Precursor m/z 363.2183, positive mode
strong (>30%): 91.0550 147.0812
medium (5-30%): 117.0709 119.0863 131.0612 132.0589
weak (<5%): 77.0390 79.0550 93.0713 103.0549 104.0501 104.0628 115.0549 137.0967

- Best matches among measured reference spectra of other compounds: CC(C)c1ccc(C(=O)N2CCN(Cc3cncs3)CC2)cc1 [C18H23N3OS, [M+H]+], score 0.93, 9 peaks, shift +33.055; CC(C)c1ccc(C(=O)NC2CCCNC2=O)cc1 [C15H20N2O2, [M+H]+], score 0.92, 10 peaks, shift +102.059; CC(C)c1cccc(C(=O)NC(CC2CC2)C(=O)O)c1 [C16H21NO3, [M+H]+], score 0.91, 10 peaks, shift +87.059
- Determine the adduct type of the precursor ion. [M+H]+
- exact_mass_neutral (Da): 362.2107
- What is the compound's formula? C22H26N4O
- What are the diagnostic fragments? 91.0550 = benzyl/tropylium, 77.0390 = phenyl
- Structure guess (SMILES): CC(C)c1ccc(C(=O)N2CCN(Cc3nc4ccccc4[nH]3)CC2)cc1
- Instrument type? Bruker timsTOF Pro 2
- Energy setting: 60 eV
- CCS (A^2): 194.9
